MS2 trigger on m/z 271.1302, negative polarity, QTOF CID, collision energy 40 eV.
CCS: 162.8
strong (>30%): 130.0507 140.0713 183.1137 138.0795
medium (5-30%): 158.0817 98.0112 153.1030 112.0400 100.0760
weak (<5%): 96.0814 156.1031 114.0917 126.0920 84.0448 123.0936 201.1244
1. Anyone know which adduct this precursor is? [M-H]-
2. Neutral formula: C12H20N2O5
3. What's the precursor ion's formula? C12H19N2O5-
4. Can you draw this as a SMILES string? O1CCN(C(=O)CNC(=O)C(C)(C)C)CC1C(=O)O
